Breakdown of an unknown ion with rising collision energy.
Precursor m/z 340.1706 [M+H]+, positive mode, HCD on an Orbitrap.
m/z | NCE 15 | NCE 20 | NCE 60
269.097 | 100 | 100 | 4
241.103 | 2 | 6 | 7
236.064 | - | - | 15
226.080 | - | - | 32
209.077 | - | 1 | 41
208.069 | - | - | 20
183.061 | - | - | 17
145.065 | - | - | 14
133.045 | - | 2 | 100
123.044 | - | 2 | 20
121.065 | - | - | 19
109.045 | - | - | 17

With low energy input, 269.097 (C17H14FO2+) is the prominent product ion; with high energy input, 133.045 (C9H6F+) is.
Chemical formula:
C21H22FNO2
Tentative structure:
COc1ccc2c(c1)C(c1ccc(F)cc1)=C(CN1CCCC1)CO2
